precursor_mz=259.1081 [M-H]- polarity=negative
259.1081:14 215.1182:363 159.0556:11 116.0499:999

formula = C14H16N2O3
neutral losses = CO2 (carbon dioxide) to 215.1182
rdbe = 8
name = N-(1H-indol-2-ylcarbonyl)norvaline
smiles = CCCC(NC(=O)c1cc2ccccc2[nH]1)C(=O)O
instrument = Orbitrap ID-X
collision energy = 30% (normalized)
